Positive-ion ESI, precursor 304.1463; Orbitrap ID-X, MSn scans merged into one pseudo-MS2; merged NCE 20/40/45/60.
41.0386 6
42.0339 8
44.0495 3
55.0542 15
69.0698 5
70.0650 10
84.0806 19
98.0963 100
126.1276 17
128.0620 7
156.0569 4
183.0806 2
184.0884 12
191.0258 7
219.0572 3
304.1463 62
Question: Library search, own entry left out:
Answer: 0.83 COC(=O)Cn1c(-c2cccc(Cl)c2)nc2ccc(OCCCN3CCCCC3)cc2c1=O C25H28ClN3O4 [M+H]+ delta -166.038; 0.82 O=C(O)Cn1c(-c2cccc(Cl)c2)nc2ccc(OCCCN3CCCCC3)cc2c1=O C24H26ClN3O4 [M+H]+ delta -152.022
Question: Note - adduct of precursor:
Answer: [M+H]+
Question: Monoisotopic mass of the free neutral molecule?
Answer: 303.1390
Question: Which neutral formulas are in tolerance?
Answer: C18H22ClNO (+0.1 ppm), C9H18FN9S (+0.1 ppm), C10H24Cl2FN5 (-0.8 ppm); 14 CHNOPSFCl formulas within 5 ppm
Question: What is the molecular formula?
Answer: C18H22ClNO
Question: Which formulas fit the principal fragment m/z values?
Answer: 126.1276 C8H16N+, 98.0963 C6H12N+, 84.0806 C5H10N+, 70.0650 C4H8N+, 55.0542 C4H7+
Question: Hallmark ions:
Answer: 84.0806 = tetrahydropyridinium (piperidine type)
Question: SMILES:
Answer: Clc1ccc(OCCCN2CCCCC2)c2ccccc12
